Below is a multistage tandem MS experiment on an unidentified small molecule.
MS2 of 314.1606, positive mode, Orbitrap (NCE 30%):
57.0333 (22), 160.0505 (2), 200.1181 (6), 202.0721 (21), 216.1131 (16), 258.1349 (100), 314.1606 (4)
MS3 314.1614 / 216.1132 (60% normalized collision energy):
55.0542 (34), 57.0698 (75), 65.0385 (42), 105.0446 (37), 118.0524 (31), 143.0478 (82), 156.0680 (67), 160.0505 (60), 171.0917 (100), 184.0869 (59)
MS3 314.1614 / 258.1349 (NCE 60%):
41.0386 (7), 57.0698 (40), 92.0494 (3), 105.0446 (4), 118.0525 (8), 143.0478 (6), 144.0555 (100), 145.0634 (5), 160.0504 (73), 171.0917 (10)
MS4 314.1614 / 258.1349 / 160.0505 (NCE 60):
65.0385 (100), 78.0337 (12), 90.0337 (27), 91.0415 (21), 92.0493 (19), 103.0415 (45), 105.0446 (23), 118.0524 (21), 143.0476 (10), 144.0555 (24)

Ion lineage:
C16H20N5O2+, minus C3H4O gives C13H16N5O+
Name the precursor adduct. [M+H]+
Top-ranked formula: C16H19N5O2
What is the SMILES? CCC(=O)Nc1nonc1-c1nc2ccccc2n1CC(C)C
